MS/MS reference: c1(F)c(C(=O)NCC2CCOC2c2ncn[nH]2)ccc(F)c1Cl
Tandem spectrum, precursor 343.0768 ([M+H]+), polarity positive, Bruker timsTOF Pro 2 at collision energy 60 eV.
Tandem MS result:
strong (>30%): 146.981 174.978
medium (5-30%): 78.034 83.049 95.060 96.984 122.072
weak (<5%): 134.071
